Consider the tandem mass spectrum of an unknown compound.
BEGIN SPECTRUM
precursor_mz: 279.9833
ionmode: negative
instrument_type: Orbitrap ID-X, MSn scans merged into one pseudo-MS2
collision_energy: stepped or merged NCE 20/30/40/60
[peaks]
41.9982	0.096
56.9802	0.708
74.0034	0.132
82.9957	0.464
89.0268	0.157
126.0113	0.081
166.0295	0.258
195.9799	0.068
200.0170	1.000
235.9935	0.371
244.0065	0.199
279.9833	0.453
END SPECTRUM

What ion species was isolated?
[M-H]-
What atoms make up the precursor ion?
C12H7ClNO3S-
Any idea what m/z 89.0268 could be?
C6H3N-
What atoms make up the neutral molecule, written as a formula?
C12H8ClNO3S
Determine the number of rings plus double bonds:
9
Which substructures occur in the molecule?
carboxylic acid; amide; benzene ring; thiophene; aryl chloride
Predicted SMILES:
O=C(O)c1ccc(Cl)c(NC(=O)c2cccs2)c1
So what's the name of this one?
4-chloro-3-(thiophene-2-amido)benzoic acid
